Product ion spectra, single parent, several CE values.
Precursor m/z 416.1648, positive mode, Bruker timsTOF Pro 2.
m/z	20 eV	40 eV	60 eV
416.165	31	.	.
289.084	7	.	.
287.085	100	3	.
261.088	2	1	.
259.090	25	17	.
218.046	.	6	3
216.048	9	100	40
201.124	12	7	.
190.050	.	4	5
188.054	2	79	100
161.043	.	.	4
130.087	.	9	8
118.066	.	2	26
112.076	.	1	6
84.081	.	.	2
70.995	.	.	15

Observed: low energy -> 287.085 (C15H15N2O2S+) base peak; high energy -> 188.054 (C11H10NS+) base peak.
Adduct	[M+H]+
Fragments	287.085 C15H15N2O2S+, 259.090 C14H15N2OS+, 216.048 C12H10NOS+, 201.124 C9H17N2O3+, 188.054 C11H10NS+, 118.066 C8H8N+
Formula	C21H25N3O4S
Smiles	Cc1ccc(-c2nc(CC(=O)N(C)CC(=O)N3CCC(C(=O)O)CC3)cs2)cc1
Name	1-(2-{N-methyl-2-[2-(4-methylphenyl)-1,3-thiazol-4-yl]acetamido}acetyl)piperidine-4-carboxylic acid
